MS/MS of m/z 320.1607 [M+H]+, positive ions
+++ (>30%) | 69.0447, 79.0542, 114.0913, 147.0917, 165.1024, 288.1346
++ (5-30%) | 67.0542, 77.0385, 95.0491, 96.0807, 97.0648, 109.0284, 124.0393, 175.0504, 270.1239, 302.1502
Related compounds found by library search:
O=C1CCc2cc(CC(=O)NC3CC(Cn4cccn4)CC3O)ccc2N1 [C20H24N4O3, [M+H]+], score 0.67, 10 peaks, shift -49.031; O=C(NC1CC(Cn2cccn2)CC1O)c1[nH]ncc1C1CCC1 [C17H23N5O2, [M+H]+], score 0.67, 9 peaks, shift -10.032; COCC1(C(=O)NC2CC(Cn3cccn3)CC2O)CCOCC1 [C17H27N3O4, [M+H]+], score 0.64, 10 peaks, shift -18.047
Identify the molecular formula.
C16H21N3O4
Which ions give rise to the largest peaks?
165.1024 C9H13N2O+, 79.0542 C6H7+, 69.0447 C3H5N2+
Substructures:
amide, alcohol, methoxy, furan, pyrazole
Structure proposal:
COCc1ccoc1C(=O)NC1CC(Cn2cccn2)CC1O
Instrument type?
Orbitrap ID-X, MSn scans merged into one pseudo-MS2
Collision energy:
merged NCE 20/30/40/60
